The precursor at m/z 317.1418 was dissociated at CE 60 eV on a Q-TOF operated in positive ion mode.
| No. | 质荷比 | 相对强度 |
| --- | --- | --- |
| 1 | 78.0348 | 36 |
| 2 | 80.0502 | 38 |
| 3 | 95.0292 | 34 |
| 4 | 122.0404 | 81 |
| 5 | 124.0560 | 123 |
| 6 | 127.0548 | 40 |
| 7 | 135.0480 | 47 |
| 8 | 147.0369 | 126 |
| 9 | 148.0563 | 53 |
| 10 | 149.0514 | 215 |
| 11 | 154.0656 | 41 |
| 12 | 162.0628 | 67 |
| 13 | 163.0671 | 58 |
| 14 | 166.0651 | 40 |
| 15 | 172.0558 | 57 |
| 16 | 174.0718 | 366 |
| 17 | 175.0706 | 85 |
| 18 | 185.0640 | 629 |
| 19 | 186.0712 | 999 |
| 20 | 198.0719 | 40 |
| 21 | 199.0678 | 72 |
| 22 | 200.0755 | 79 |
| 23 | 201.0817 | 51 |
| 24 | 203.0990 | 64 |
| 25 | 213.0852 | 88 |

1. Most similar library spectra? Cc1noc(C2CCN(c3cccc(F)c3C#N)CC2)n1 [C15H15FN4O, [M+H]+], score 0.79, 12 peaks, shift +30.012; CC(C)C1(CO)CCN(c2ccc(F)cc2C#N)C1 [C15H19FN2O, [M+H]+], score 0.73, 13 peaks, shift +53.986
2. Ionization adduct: [M+H]+
3. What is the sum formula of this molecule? C16H17FN4O2
4. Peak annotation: 186.0712 C12H9FN+, 185.0640 C12H8FN+, 174.0718 C11H9FN+, 149.0514 C8H6FN2+, 147.0369 C8H4FN2+
5. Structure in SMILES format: C1CN(c2cccc(F)c2C#N)CCC1C1(C)NC(=O)NC1=O
